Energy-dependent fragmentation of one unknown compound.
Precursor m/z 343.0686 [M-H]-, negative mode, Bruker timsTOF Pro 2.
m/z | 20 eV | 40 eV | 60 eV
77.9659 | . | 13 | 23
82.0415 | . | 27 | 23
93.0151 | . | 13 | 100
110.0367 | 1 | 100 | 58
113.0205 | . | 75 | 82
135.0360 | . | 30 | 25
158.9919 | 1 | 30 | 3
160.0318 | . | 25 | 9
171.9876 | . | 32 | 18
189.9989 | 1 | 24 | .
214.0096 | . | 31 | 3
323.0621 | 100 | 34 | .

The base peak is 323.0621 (C13H12FN4O3S-) when the collision energy is low and 93.0151 (C6H2F-) when it is high.
Question: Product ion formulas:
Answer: 323.0621 C13H12FN4O3S-, 171.9876 C6H3FNO2S-, 158.9919 C6H4FO2S-, 113.0205 C6H3F2-, 93.0151 C6H2F-, 82.0415 C3H4N3-, 77.9659 NO2S-
Question: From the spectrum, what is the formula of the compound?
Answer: C13H14F2N4O3S
Question: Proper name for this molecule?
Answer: 2,4-difluoro-N-[(2R,3S)-2-(3-methyl-1H-1,2,4-triazol-5-yl)oxolan-3-yl]benzene-1-sulfonamide
Question: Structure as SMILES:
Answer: Cc1n[nH]c(C2OCCC2NS(=O)(=O)c2ccc(F)cc2F)n1
